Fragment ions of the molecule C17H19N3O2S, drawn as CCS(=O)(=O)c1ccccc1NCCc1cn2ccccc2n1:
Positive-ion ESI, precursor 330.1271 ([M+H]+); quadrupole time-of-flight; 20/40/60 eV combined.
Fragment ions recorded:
# m/z (Th)	INTENSITY	ion
78.035	0.13
131.061	0.09	C8H7N2+
132.069	0.68	C8H8N2+
133.077	0.54	C8H9N2+
145.077	0.45	C9H9N2+
198.059	0.18	C9H12NO2S+
237.127	0.14
330.128	1.00	C17H20N3O2S+
